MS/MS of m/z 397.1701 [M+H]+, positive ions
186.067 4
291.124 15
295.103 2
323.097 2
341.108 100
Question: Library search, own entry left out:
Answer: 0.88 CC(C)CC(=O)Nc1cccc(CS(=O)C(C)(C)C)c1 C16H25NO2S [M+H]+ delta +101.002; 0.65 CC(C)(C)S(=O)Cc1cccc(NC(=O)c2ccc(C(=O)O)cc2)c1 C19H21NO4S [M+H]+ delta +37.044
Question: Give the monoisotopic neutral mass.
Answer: 396.1620
Question: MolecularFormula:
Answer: C21H24N4O2S
Question: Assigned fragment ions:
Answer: 341.108 C17H17N4O2S+, 291.124 C17H15N4O+, 186.067 C10H8N3O+
Question: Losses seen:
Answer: C4H8 (butene) to 341.108
Question: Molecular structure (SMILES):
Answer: Cc1c(C(=O)Nc2cccc(CS(=O)C(C)(C)C)c2)cnn1-c1ccccn1
Question: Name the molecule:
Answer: 5-methyl-N-{3-[(2-methylpropane-2-sulfinyl)methyl]phenyl}-1-(pyridin-2-yl)-1H-pyrazole-4-carboxamide
Question: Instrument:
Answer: Bruker timsTOF Pro 2
Question: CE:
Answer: 20 eV
Question: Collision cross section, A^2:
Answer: 215.6
